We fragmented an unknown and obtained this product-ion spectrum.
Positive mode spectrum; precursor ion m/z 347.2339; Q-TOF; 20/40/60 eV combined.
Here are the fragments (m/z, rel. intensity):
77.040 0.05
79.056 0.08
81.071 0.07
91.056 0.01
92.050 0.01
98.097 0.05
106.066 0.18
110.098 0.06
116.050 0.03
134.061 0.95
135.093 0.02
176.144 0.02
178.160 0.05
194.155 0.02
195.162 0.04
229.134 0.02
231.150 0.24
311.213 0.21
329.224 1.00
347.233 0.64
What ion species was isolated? [M+H]+. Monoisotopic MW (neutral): 346.2256. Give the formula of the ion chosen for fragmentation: C20H31N2O3+. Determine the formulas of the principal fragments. 329.224 C20H29N2O2+; 311.213 C20H27N2O+; 231.150 C14H19N2O+; 134.061 C8H8NO+; 106.066 C7H8N+. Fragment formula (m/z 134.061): C8H8NO+. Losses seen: H2O (water) to 329.224; H4O2 (two waters) to 311.213. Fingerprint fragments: 77.040 = phenyl. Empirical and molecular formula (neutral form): C20H30N2O3. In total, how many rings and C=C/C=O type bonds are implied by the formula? 7. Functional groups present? amide, alcohol, tertiary amine, benzene ring. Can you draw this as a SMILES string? NC(=O)c1cccc(CN(CC2(O)CCCC2)CC2(O)CCCC2)c1. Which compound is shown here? 3-({bis[(1-hydroxycyclopentyl)methyl]amino}methyl)benzamide.
